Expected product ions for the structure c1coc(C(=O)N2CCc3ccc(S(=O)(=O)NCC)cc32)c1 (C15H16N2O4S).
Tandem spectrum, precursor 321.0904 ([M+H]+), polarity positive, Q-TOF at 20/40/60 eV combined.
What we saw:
* 95.013,76% (C5H3O2+)
* 128.062,5%
* 129.069,4%
* 156.081,4% (C11H10N+)
* 211.063,70% (C13H9NO2+)
* 212.071,100% (C13H10NO2+)
* 276.033,9% (C13H10NO4S+)
* 321.091,19% (C15H17N2O4S+)
Ion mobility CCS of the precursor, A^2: 174.8
